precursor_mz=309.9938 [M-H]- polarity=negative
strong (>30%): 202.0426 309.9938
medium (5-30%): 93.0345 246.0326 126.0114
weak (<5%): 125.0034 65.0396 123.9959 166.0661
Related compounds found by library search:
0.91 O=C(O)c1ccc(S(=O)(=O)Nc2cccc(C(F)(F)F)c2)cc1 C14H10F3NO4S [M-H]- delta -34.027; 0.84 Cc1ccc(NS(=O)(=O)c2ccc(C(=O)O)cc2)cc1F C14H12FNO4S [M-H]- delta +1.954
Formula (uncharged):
C13H10ClNO4S
Annotate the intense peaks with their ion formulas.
126.0114 C6H5ClN-, 93.0345 C6H5O-
Propose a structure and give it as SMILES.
O=C(O)c1ccc(S(=O)(=O)Nc2ccc(Cl)cc2)cc1
MS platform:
Orbitrap ID-X, MSn scans merged into one pseudo-MS2
Energy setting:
NCE 20/40/45/60 merged
